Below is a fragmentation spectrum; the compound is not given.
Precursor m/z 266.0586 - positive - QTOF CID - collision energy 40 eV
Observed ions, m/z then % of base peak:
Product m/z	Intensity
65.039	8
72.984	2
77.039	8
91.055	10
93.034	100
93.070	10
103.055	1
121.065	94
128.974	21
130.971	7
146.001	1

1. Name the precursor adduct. [M+H-CH3OH]+
2. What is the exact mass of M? 297.0768
3. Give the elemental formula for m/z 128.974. C5H2ClO2+
4. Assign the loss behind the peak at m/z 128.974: C8H11NO
5. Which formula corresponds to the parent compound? C14H16ClNO4
6. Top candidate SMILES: COC(=O)C1C2CCC(C2)C1NC(=O)c1ccc(Cl)o1
